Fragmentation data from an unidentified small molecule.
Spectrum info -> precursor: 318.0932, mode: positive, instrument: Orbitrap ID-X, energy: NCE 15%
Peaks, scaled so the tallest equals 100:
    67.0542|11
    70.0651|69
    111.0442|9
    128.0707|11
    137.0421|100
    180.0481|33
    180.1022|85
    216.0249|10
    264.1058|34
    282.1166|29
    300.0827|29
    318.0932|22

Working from [M+H]+: M = 318.0932 - 1.0073 = 317.0859 Da.
32 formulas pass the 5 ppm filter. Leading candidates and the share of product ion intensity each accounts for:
C14H20ClNO3S +2.1 ppm, 100%
C13H20NO4PS +2.7 ppm, 85%
C12H16FN3O4S +4.3 ppm, 85%
The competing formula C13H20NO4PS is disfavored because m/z 264.1058, explained by C14H20ClNO3S as C14H18NO2S+, is not a subformula ion of it.
C14H20ClNO3S explains the most fragment signal, so it is taken as the formula (+2.1 ppm, 5 rings plus double bonds).
Diagnostic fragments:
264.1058 C14H18NO2S+, loss of ClH3O
180.1022 C10H14NO2+, loss of C4H7ClOS
180.0481 C9H10NOS+, loss of C5H11ClO2
137.0421 C8H9S+, loss of C6H12ClNO3
70.0651 C4H8N+, loss of C10H13ClO3S
The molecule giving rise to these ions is O=C(NCCCCc1ccc(Cl)s1)C(O)C1(O)CCC1 (C14H20ClNO3S).
